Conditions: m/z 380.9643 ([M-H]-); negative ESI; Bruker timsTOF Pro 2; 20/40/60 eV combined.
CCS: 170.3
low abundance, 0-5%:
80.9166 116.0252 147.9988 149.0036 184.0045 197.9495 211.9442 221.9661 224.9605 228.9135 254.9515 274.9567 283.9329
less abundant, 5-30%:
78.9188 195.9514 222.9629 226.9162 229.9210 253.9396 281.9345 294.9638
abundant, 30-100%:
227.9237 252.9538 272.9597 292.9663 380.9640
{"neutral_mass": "381.9711", "precursor_ion": "C11H9BrF3N4OS-", "fragments": "281.9345 C9H5BrN3OS-, 253.9396 C8H5BrN3S-, 227.9237 C6H3BrN3S-, 195.9514 C6H3BrN3-, 78.9188 Br-", "diagnostic_ions": "78.9188 = bromide", "formula": "C11H10BrF3N4OS", "rdbe": "7", "groups": "amide, thioether, pyridine, imidazole, trifluoromethyl, aryl bromide", "smiles": "CC(Sc1nc2cc(Br)cnc2[nH]1)C(=O)NCC(F)(F)F", "name": "2-({6-bromo-3H-imidazo[4,5-b]pyridin-2-yl}sulfanyl)-N-(2,2,2-trifluoroethyl)propanamide"}
